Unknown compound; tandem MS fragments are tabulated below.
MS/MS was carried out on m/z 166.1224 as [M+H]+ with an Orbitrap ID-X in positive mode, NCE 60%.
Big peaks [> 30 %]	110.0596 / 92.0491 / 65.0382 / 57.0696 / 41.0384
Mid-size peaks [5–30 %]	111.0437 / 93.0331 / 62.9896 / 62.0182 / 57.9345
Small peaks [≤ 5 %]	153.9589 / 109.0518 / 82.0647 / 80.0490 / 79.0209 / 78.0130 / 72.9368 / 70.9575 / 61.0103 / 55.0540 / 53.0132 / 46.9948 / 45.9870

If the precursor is [M+H]+, then M = 166.1224 - 1.0073 = 165.1151 Da.
C10H15NO is the only composition matching at 5 ppm (delta -1.5 ppm, RDBE 4).
Can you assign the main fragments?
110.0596 C6H8NO+, loss of butene (C4H8)
93.0331 C6H5O+, loss of C4H11N
92.0491 C6H6N+, loss of C4H10O
65.0382 C5H5+, loss of C5H11NO
57.0696 C4H9+, loss of C6H7NO; butyl cation
41.0384 C3H5+, loss of C7H11NO
Substructure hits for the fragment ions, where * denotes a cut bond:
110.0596 *Oc1ccccc1N
93.0331 *Oc1ccccc1*
92.0491 *c1ccccc1N
57.0696 *CC(C)C
Confirmed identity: 2-(2-methylpropoxy)aniline, C10H15NO, O(CC(C)C)c1ccccc1N
